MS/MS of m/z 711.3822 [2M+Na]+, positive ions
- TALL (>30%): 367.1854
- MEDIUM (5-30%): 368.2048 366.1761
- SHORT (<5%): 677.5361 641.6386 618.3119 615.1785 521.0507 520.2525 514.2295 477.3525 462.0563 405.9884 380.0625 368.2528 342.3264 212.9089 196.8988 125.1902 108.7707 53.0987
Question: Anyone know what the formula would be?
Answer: C17H24N6O2
Question: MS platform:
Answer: Bruker timsTOF Pro 2
Question: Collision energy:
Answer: 60 eV
Question: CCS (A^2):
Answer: 286.6
